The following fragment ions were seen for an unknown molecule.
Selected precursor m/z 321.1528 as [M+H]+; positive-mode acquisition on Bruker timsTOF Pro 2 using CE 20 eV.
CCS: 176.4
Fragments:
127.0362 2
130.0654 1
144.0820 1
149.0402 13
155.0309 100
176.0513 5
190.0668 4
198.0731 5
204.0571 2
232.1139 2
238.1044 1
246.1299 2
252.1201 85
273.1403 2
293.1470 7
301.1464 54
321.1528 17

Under [M+H]+, neutral M equals 321.1528 - 1.0073 = 320.1455 Da.
Accurate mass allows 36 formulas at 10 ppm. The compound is C16H18F2N4O (+2.0 ppm, 9 rings plus double bonds).
Candidate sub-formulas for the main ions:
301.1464 C16H18FN4O+, loss of hydrogen fluoride (FH)
252.1201 C14H16F2NO+, loss of C2H3N3
198.0731 C10H10F2NO+, loss of C6H9N3
155.0309 C8H5F2O+, loss of C8H14N4
149.0402 C9H6FO+, loss of C7H13FN4
Pieces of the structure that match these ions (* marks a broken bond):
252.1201 *CC1CCCN(C(=O)c2cccc(C(F)F)c2)C1
155.0309 *C(=O)c1cccc(C(F)F)c1
Which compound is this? 1-[3-(difluoromethyl)benzoyl]-3-[(1H-1,2,3-triazol-1-yl)methyl]piperidine, C16H18F2N4O, SMILES O=C(c1cccc(C(F)F)c1)N1CCCC(Cn2ccnn2)C1.
